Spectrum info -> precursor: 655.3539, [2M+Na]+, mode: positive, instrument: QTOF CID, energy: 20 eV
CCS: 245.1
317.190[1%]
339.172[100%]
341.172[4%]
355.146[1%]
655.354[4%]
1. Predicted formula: C15H28N2O3S
